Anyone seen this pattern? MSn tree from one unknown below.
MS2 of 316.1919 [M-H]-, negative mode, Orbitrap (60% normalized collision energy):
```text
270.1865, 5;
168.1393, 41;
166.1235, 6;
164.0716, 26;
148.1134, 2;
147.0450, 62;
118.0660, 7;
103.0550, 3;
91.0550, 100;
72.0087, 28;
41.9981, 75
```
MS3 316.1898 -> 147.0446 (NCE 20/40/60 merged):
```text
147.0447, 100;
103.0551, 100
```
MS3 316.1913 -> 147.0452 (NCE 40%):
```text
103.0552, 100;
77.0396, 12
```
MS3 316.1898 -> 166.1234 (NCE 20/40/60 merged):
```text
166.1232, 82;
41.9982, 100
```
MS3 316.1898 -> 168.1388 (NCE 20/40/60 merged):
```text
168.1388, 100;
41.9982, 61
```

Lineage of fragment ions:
C19H26NO3- -(C10H19NO)-> C9H7O2-
C19H26NO3- -(C10H19NO)-> C9H7O2-
C19H26NO3- -(C9H10O2)-> C10H16NO-
C19H26NO3- -(C9H8O2)-> C10H18NO-
Molecular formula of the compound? C19H27NO3
Likely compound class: Amino acids, peptides, and analogues
Canonical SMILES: CC(C)C1CCC(C(=O)NC(Cc2ccccc2)C(=O)O)CC1
What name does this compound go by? nateglinide
